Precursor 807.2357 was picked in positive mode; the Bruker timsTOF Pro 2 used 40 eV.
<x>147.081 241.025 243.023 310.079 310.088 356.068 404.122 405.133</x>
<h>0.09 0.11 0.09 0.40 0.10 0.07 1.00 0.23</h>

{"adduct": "[2M+H]+", "neutral_mass": "403.1144", "formula": "C20H16F3N3O3", "smiles": "O=C(c1cccc(-c2noc(C(F)(F)F)n2)c1)N1CCCC1c1ccc(O)cc1"}
